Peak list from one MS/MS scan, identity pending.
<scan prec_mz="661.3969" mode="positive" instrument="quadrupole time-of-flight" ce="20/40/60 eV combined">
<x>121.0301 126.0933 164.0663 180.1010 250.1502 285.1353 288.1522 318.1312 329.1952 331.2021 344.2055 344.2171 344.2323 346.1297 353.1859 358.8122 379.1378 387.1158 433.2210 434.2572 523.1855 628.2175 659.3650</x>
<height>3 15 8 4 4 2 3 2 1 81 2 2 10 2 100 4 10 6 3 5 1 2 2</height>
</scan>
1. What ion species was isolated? [2M+H]+
2. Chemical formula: C19H26N2O3
3. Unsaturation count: 8
4. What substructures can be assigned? urea; benzene ring
5. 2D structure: CCOC1CC(NC(=O)NC2Cc3ccccc3C2)C12CCCO2
